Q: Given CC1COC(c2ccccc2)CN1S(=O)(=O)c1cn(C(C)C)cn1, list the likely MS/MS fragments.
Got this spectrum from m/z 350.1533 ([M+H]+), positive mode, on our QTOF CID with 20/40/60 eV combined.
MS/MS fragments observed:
146.0970:100 350.1538:59 177.1154:44 230.0964:32 129.0703:27 265.1009:27 173.0385:19 157.0437:17 159.0593:14 91.0544:12 130.9915:11 118.0654:11
